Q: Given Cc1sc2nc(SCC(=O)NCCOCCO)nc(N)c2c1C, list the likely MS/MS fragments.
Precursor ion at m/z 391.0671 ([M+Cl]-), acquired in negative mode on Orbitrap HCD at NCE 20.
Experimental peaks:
strong (>30%): 355.0886
medium (5-30%): 72.9745 176.0277 281.1055
